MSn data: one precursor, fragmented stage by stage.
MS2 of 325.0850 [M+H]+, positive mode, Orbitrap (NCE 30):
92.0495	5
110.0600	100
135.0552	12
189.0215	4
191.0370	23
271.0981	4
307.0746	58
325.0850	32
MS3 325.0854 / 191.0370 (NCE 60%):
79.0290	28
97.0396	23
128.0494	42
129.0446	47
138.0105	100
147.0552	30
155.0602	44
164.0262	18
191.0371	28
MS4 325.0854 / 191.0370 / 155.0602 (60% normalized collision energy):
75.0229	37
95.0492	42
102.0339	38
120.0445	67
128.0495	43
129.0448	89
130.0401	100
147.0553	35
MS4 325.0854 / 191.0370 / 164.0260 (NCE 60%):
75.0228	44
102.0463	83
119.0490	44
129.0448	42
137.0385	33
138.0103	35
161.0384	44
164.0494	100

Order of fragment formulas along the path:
C17H14ClN4O+, minus C7H6N2O gives C10H8ClN2+, minus ClH gives C10H7N2+
C17H14ClN4O+, minus C7H6N2O gives C10H8ClN2+, minus CHN gives C9H7ClN+
Q: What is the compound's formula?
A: C17H13ClN4O
Q: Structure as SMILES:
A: O=C(NCc1ccccn1)c1ccnc(-c2ccc(Cl)cc2)n1
